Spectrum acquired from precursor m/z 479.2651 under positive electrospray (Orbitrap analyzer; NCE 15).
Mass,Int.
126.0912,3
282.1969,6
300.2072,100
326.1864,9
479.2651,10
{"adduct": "[M+H]+", "formula": "C27H34N4O4", "rdbe": "13", "smiles": "COC(=O)c1c(C)[nH]c(C(=O)N2CCC(CC(=O)NCCc3c[nH]c4ccc(C)cc34)CC2)c1C"}
